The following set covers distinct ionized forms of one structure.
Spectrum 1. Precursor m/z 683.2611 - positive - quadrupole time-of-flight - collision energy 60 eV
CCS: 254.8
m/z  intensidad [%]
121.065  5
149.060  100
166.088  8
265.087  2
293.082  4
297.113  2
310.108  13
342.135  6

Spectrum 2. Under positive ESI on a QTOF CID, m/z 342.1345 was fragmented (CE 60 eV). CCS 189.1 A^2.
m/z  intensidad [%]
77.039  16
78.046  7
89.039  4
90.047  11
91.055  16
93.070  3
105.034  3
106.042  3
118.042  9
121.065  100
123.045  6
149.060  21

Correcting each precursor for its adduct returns 341.1269 from 683.2611 as [2M+H]+, 341.1272 from 342.1345 as [M+H]+.
- What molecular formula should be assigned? C19H19NO5
- Main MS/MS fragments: from the [2M+H]+ precursor, 342.135 C19H20NO5+, 310.108 C18H16NO4+, 166.088 C9H12NO2+, 149.060 C9H9O2+, 121.065 C8H9O+
- Please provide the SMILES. COC(=O)c1ccc(CNC(=O)Cc2ccc3c(c2)OCCO3)cc1
- Which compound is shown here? methyl 4-{[2-(2,3-dihydro-1,4-benzodioxin-6-yl)acetamido]methyl}benzoate
